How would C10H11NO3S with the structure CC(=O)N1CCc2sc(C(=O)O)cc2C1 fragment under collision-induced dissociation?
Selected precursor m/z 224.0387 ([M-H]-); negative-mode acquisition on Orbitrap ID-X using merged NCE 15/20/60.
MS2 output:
```
180.0481   100
109.0112   46
63.0235   21
58.0293   9
224.0378   8
56.9799   4
75.0082   4
41.9981   3
```
